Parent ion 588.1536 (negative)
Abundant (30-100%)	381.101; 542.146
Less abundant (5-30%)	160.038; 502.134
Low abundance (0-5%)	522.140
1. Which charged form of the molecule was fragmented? [M+HCOO]-
2. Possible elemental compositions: C26H24F3N5O3S (+0.4 ppm), C18H31FN5O9PS (-1.9 ppm), C22H31FN5O4PS2 (+2.7 ppm), C25H29ClF3N3O3S (-3.0 ppm); 268 CHNOPSFCl formulas within 5 ppm
3. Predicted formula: C26H24F3N5O3S
4. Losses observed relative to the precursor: CH2O2 (formic acid from the adduct) to 542.146
5. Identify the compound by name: PTUPB
6. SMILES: NS(=O)(=O)c1ccc(-n2nc(CCCNC(=O)Nc3ccc(C(F)(F)F)cc3)cc2-c2ccccc2)cc1
7. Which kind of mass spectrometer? Orbitrap ID-X
8. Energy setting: 20% (normalized)
